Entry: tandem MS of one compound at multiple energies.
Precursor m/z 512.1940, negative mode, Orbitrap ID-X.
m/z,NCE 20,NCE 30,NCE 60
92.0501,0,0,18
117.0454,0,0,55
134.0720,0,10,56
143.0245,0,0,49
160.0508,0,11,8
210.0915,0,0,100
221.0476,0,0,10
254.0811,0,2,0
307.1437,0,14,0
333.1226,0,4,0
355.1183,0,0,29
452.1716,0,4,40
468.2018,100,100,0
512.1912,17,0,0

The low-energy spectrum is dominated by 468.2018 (C27H26N5O3-), the high-energy spectrum by 210.0915 (C14H12NO-).
Anyone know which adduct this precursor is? [M-H]-
Composition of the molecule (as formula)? C28H27N5O5
Tentative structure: C=Cc1cc(C(=O)Nc2ccc(C(=N)N)cc2)c(-c2ccc(C(=O)NCC3CC3)nc2C(=O)O)cc1OC
What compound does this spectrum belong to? Avoralstat
